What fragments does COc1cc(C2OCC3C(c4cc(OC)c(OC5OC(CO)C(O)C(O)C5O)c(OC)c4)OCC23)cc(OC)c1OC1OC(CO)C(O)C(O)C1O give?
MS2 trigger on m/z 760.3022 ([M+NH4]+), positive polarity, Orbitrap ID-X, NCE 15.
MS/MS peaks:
> 419.1694 ... 5 (C22H27O8+)
> 401.1591 ... 23 (C22H25O7+)
> 383.1476 ... 2 (C22H23O6+)
> 265.1070 ... 100 (C14H17O5+)
> 235.0964 ... 10 (C13H15O4+)
> 217.0861 ... 2 (C13H13O3+)
> 205.0859 ... 10 (C12H13O3+)
